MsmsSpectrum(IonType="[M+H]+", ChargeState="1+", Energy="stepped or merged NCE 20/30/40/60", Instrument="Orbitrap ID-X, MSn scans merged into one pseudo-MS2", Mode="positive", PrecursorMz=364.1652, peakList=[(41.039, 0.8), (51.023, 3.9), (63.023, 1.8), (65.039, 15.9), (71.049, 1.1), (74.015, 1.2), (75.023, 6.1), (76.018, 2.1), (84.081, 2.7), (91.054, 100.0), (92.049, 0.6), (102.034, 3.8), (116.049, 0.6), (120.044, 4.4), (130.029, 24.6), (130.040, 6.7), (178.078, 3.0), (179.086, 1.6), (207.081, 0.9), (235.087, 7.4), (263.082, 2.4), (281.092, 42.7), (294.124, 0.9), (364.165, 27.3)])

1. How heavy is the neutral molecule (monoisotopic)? 363.1583
2. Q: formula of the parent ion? C21H22N3O3+
3. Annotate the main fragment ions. 235.087 C15H11N2O+; 130.029 C8H4NO+; 91.054 C7H7+; 75.023 C6H3+; 65.039 C5H5+; 51.023 C4H3+
4. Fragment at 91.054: C7H7+
5. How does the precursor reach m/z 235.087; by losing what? C6H11NO2
6. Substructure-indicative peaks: 91.054 = benzyl/tropylium
7. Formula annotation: C21H21N3O3
8. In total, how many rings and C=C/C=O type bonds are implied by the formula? 13
9. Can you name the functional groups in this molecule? amide, benzene ring
10. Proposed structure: CN(C(=O)c1nn(Cc2ccccc2)c(=O)c2ccccc12)C1CCOC1
